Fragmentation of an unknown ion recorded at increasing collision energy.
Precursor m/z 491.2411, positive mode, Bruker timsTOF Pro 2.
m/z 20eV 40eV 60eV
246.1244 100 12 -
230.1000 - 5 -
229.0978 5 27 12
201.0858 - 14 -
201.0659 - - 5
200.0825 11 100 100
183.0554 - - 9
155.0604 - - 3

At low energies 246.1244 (C13H16N3O2+) dominates the spectrum; 200.0825 (C11H10N3O+) does so at high energies.
Q: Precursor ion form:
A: [2M+H]+
Q: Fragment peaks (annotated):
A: 246.1244 C13H16N3O2+; 229.0978 C13H13N2O2+; 200.0825 C11H10N3O+
Q: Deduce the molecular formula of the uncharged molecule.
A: C13H15N3O2
Q: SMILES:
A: n1c(C(=O)OCC)ccn1-c1cccc(CN)c1
